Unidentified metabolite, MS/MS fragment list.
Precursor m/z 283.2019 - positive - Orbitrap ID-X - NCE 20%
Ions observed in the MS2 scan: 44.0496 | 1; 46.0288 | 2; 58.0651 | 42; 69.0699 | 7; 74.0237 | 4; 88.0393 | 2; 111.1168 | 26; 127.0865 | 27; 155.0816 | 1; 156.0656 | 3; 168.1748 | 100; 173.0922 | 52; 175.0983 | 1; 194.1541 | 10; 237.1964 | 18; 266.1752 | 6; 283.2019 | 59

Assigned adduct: [M+H]+. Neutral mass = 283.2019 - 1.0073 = 282.1946 Da.
Entry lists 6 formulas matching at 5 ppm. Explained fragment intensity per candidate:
C15H26N2O3 +1.0 ppm, 100%
C13H28F2N2S +1.8 ppm, 78%
C9H27N6O2P +4.7 ppm, 31%
C13H28F2N2S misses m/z 127.0865; C15H26N2O3 gets it as C6H11N2O+.
Fragment-based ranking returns C15H26N2O3; error = +1.0 ppm, RDBE = 4.
Annotated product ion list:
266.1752 C15H24NO3+, loss of ammonia (H3N)
237.1964 C14H25N2O+, loss of formic acid (or H2O + CO) (CH2O2)
194.1541 C12H20NO+, loss of C3H7NO2
173.0922 C7H13N2O3+, loss of C8H14
168.1748 C11H22N+, loss of C4H5NO3
127.0865 C6H11N2O+, loss of C9H16O2
111.1168 C8H15+, loss of C7H12N2O3
69.0699 C5H9+, loss of C10H18N2O3
58.0651 C3H8N+, loss of C12H19NO3
Fragment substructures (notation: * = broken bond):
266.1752 *C(CC(=O)N(C1CCC(CC)CC1)C1CC1)C(=O)O
237.1964 *C(N)CC(=O)N(C1CCC(CC)CC1)C1CC1
194.1541 *C(=O)N(C1CCC(CC)CC1)C1CC1
173.0922 *N(C(=O)CC(N)C(=O)O)C1CC1
Taken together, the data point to CCC1CCC(N(C(=O)CC(N)C(=O)O)C2CC2)CC1 (C15H26N2O3).
This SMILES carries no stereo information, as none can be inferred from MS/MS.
